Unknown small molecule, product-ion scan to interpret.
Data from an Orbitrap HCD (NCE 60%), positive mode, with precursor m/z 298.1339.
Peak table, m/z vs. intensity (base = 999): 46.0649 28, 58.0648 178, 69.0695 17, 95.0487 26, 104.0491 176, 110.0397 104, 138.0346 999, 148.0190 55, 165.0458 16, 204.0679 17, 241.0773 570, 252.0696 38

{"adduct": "[M+H]+", "neutral_mass": "297.1277", "precursor_ion": "C17H17FN3O+", "fragments": "252.0696 C15H9FN2O+; 241.0773 C14H10FN2O+; 148.0190 C8H3FNO+; 58.0648 C3H8N+", "formula": "C17H16FN3O", "rdbe": "11", "groups": "primary amine, benzene ring, pyrimidine, aryl fluoride", "smiles": "CCC(N)c1nc2cccc(F)c2c(=O)n1-c1ccccc1"}
